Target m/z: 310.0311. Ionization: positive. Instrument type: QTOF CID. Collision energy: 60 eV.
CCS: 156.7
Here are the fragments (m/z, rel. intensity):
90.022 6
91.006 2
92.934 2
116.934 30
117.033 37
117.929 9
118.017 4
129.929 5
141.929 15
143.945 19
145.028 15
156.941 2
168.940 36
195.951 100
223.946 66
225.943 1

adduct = [M+H]+
formula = C11H12BrN5O
groups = amide; secondary amine; piperazine; pyrazole; pyrimidine; aryl bromide
smiles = c1nc2c(C(=O)N3CCNCC3)cnn2cc1Br
